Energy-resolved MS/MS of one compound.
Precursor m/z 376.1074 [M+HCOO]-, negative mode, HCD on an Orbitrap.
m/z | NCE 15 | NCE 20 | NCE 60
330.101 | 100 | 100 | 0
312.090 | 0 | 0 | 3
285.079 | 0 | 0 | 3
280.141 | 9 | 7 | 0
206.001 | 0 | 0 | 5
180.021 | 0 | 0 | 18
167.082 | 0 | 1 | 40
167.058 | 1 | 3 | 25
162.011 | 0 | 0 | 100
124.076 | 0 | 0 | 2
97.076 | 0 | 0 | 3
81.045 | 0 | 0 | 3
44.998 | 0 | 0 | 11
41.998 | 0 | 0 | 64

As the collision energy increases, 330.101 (C17H17ClN3O2-) gives way to 162.011 (C9H5ClN-) as the dominant ion.
{"formula": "C17H18ClN3O2", "smiles": "NC(=O)C1(NC(=O)c2ccc(Cl)c3ncccc23)CCCCC1"}
